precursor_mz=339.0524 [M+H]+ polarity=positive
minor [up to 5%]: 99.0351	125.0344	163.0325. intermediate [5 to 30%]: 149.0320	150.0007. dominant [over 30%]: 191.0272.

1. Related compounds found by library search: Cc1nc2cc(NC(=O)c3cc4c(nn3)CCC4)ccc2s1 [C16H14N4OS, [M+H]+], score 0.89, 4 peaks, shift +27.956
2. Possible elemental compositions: C12H12F2O9 (+0.5 ppm), C14H9F3N4OS (+0.6 ppm), C7H17F2N4O3PS2 (+1.0 ppm), C11H11ClN8OS (-4.1 ppm); 60 CHNOPSFCl formulas within 5 ppm
3. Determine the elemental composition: C14H9F3N4OS
4. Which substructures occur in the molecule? amide, benzene ring, thiazole, pyrimidine, trifluoromethyl
5. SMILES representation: Cc1nc2cc(NC(=O)c3nccc(C(F)(F)F)n3)ccc2s1
6. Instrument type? Orbitrap ID-X
7. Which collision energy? NCE 60
